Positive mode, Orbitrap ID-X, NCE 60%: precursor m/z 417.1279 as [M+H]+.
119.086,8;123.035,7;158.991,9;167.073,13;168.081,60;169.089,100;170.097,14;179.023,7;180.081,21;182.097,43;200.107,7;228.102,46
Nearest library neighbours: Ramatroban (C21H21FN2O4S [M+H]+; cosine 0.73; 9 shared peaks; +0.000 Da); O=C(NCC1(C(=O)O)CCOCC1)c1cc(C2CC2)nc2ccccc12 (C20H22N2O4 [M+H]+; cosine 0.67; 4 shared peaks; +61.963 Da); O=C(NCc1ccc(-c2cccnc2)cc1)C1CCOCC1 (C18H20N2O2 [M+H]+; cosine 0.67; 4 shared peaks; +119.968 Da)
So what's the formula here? C21H21FN2O4S
Which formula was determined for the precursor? C21H22FN2O4S+
Assign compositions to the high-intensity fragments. 228.102 C14H14NO2+; 182.097 C13H12N+; 168.081 C12H10N+
Inferred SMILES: CN(C1CCc2c(c3ccccc3n2CC(=O)O)C1)S(=O)(=O)c1ccc(F)cc1
